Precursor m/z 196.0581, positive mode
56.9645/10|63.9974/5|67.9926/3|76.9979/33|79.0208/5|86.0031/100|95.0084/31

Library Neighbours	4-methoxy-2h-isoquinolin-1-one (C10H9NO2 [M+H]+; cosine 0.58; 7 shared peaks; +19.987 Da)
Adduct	[M+Na]+
Neutral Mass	173.0688
Formula	C7H11NO4
Rdbe	3
Groups	carboxylic acid, amide
Smiles	CC(=O)N1CC(OCC(=O)O)C1
Instrument	Orbitrap ID-X
Collision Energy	NCE 60
